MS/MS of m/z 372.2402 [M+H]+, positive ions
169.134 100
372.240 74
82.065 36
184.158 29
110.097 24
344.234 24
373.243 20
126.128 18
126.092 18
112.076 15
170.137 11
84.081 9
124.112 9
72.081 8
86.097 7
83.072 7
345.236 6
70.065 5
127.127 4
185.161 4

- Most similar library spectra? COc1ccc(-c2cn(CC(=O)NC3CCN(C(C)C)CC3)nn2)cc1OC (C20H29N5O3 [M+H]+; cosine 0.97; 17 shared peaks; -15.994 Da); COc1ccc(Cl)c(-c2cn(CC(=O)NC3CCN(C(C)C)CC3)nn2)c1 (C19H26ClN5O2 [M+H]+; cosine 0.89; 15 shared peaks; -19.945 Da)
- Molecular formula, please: C20H29N5O2
- Are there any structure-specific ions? 84.081 = tetrahydropyridinium (piperidine type)
- Library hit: 2-[4-(5-methoxy-2-methylphenyl)-1H-1,2,3-triazol-1-yl]-N-[1-(propan-2-yl)piperidin-4-yl]acetamide
- Identify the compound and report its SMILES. COc1ccc(C)c(-c2cn(CC(=O)NC3CCN(C(C)C)CC3)nn2)c1
- Which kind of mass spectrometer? Bruker timsTOF Pro 2
- CE: 20/40/60 eV combined
- Collision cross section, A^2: 200.8
